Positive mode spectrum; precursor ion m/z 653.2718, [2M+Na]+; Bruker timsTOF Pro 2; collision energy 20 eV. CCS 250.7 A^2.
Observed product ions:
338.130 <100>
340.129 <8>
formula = C17H21N3OS
fragments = 338.130 C17H21N3NaOS+
rdbe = 9
